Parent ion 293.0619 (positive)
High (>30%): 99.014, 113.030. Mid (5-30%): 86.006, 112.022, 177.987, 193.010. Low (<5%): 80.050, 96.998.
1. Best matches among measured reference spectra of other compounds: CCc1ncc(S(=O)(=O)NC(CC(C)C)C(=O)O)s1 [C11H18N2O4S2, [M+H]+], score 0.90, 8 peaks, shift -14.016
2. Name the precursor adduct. [M+H]+
3. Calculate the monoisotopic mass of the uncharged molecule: 292.0551
4. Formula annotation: C10H16N2O4S2
5. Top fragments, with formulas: 193.010 C5H9N2O2S2+; 177.987 C4H6N2O2S2+; 113.030 C5H7NS+; 112.022 C5H6NS+; 99.014 C4H5NS+; 86.006 C3H4NS+; 80.050 C5H6N+
6. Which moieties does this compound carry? carboxylic acid, sulfonamide, thiazole
7. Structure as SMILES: CCc1ncc(S(=O)(=O)NC(C(=O)O)C(C)C)s1
8. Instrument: Bruker timsTOF Pro 2
9. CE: 60 eV
10. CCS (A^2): 164.3
